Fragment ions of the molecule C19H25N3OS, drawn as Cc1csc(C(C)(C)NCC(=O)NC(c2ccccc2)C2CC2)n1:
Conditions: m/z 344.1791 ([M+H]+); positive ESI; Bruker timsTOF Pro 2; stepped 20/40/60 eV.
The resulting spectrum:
ProductMz;relative abundance;annotation
73.0111;31;
91.0546;100;C7H7+
100.0218;29;C4H6NS+
131.0859;305;C10H11+
140.0534;1000;C7H10NS+
245.1651;44;C15H21N2O+
Ion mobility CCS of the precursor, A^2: 185.9
